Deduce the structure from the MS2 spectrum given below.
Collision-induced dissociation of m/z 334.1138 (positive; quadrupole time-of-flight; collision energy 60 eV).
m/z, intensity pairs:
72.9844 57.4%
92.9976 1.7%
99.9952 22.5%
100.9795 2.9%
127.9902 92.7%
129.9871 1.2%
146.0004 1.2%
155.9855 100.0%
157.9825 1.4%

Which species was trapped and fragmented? [M+H]+
MONOISOTOPIC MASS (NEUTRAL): 333.1056
Which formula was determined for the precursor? C14H19ClF2N3O2+
Fragmentation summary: 155.9855 C6H3ClNO2+, 127.9902 C5H3ClNO+, 99.9952 C4H3ClN+
Peak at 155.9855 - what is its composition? C6H3ClNO2+
Mass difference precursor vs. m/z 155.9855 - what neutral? C8H16F2N2
Molecular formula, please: C14H18ClF2N3O2
Rings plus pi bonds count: 6
Detected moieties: amide, secondary amine, pyridine, piperazine, aryl chloride
In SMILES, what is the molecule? CC(C)Oc1ncc(C(=O)N2CCNCC2C(F)F)cc1Cl
